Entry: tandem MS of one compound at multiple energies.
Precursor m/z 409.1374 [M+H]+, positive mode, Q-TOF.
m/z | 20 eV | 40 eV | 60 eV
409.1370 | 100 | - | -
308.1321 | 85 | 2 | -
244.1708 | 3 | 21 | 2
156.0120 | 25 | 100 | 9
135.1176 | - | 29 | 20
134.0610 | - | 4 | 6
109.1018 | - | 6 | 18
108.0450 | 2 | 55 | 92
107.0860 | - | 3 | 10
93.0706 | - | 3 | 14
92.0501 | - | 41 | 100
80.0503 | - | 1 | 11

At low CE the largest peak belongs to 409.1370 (C18H25N4O3S2+); by high CE, 92.0501 (C6H6N+) is largest.
Fragments	308.1321 C16H22NO3S+, 244.1708 C16H22NO+, 156.0120 C6H6NO2S+, 135.1176 C10H15+, 109.1018 C8H13+, 107.0860 C8H11+, 93.0706 C7H9+, 92.0501 C6H6N+
Formula	C18H24N4O3S2
Smiles	CC(CC(=O)Nc1ccc(S(=O)(=O)Nc2nncs2)cc1)C1CCCCC1
